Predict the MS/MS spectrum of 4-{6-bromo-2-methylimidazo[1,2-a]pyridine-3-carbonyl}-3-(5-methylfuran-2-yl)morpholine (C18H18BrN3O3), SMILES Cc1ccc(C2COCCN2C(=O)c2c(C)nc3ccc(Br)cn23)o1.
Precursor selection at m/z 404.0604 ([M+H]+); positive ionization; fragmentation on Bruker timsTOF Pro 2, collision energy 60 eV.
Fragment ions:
223.995 (1.000)
155.945 (0.864)
222.987 (0.710)
208.971 (0.681)
209.979 (0.439)
236.967 (0.399)
237.003 (0.353)
252.014 (0.229)
235.983 (0.083)
167.944 (0.078)
130.053 (0.075)
173.955 (0.059)
131.061 (0.059)
265.994 (0.058)
280.009 (0.050)
132.069 (0.040)
